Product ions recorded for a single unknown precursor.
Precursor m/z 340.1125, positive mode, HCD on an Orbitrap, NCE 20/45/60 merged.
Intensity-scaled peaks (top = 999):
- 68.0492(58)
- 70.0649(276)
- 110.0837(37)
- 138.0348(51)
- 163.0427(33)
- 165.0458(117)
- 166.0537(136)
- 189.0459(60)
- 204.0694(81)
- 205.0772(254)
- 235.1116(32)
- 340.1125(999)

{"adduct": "[M+H]+", "formula": "C15H18FN3O3S", "smiles": "CN(C1CCN(c2nc3ccc(F)cc3o2)C1)S(=O)(=O)C1CC1", "name": "N-[1-(6-fluoro-1,3-benzoxazol-2-yl)pyrrolidin-3-yl]-N-methylcyclopropanesulfonamide"}
